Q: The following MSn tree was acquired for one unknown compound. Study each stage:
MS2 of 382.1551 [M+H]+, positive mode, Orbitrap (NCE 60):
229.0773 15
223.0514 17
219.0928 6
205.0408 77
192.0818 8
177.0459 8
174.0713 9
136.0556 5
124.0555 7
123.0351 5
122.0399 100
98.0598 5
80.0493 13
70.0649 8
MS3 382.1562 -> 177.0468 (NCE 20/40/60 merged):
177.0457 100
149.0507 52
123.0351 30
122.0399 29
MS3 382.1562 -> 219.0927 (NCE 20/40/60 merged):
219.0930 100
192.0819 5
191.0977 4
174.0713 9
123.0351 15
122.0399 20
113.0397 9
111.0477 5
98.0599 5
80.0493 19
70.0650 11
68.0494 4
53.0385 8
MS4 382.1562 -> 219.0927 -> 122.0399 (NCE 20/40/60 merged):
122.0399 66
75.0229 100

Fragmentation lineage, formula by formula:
C21H21FN3O3+ -(C12H15NO2)-> C9H6FN2O+
C21H21FN3O3+ -(C9H9NO2)-> C12H12FN2O+
formula: C21H20FN3O3
smiles: CCCOc1cn(-c2ccc(F)cc2)nc1C(=O)Nc1cccc(C(C)=O)c1
